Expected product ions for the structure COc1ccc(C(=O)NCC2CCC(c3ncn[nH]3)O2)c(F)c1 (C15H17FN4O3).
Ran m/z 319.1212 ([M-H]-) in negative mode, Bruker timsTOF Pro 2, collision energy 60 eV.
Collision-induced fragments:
mz | 68.0262 | 75.0244 | 81.0443 | 94.0400 | 105.0350 | 108.0568 | 110.0176 | 118.0286 | 125.0399 | 132.0329 | 146.0244 | 172.0407
rel. int. | 6 | 7 | 4 | 2 | 18 | 100 | 6 | 2 | 5 | 10 | 11 | 4
label | C2H2N3- | C6H3- | C4H5N2- | C4H4N3- | C7H5O- | C5H6N3- | - | C7H4NO- | - | - | C8H4NO2- | C10H6NO2-
